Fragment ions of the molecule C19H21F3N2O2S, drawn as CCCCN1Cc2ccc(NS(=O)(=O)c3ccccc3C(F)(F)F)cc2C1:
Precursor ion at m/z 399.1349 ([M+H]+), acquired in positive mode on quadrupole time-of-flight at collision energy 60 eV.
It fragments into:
[91.0552,1000] / [92.0628,780]
[147.0924,448] / [145.0272,437]
[120.0817,425] / [119.0737,311]
[308.0559,195] / [118.0662,161]
[123.0613,142] / [103.0548,124]
[132.0691,105] / [106.0660,102]
[190.1477,102] / [210.0721,95]
[130.0661,86] / [77.0393,63]
Ion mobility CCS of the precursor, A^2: 195.5
